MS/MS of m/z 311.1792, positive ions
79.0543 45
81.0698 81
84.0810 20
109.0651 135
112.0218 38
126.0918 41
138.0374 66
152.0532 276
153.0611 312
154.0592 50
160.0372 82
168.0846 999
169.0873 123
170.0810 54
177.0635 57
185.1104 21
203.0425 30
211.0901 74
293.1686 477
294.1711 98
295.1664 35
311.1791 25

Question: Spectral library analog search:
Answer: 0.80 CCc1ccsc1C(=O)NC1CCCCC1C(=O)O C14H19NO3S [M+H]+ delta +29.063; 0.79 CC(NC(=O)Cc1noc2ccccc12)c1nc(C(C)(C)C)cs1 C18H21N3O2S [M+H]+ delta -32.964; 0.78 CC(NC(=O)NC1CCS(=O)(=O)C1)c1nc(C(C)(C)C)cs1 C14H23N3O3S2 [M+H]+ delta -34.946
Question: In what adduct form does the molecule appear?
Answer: [M+H]+
Question: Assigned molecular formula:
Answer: C16H26N2O2S
Question: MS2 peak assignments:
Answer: 293.1686 C16H25N2OS+; 211.0901 C10H15N2OS+; 168.0846 C9H14NS+; 153.0611 C8H11NS+; 152.0532 C8H10NS+; 138.0374 C7H8NS+; 109.0651 C7H9O+; 81.0698 C6H9+
Question: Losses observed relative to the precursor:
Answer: H2O (water) to 293.1686
Question: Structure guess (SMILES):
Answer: CC(NC(=O)CC(C)(O)C1CC1)c1nc(C(C)(C)C)cs1
Question: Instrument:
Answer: Bruker timsTOF Pro 2
Question: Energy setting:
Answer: 20/40/60 eV combined
Question: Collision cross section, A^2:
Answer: 175.2
